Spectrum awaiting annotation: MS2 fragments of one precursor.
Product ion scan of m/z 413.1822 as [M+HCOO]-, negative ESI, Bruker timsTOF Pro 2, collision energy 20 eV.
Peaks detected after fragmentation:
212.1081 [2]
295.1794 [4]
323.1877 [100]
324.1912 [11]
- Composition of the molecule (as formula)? C20H24N4O3
- What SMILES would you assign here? Cc1ccc(C2CC2C(=O)N2CCCC(n3cc(C(=O)O)nn3)C2)cc1C
